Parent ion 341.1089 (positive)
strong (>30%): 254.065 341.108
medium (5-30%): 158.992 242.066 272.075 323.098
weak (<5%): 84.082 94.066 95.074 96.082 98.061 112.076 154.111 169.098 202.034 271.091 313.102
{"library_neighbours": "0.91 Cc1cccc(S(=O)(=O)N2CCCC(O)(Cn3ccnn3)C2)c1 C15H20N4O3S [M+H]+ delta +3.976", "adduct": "[M+H]+", "candidate_formulas": "C14H17FN4O3S (+3.2 ppm), C12H19F3N4S2 (+3.8 ppm), C11H21ClF4N2OS (+5.0 ppm), C12H17ClN8S (+9.1 ppm); 86 CHNOPSFCl formulas within 10 ppm", "formula": "C14H17FN4O3S", "fragments": "323.098 C14H16FN4O2S+; 272.075 C12H15FNO3S+; 254.065 C12H13FNO2S+; 242.066 C11H13FNO2S+; 158.992 C6H4FO2S+", "groups": "alcohol; sulfonamide; benzene ring; piperidine; aryl fluoride", "smiles": "O=S(=O)(c1ccccc1F)N1CCCC(O)(Cn2ccnn2)C1", "instrument": "Bruker timsTOF Pro 2", "collision_energy": "20 eV", "ccs": "171.8"}
